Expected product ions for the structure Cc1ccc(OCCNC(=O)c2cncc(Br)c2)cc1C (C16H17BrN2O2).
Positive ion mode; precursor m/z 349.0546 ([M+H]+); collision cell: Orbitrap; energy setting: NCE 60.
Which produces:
#Peak m/z	relative abundance [%]	assignment
121.0756	4	C7H9N2+
123.0802	2	C8H11O+
155.9439	31	C5H3BrN+
156.9516	4	C5H4BrN+
170.9675	21
173.9546	44
183.9389	100	C6H3BrNO+
183.9758	5
198.9862	9	C7H8BrN2+
226.9811	27	C8H8BrN2O+
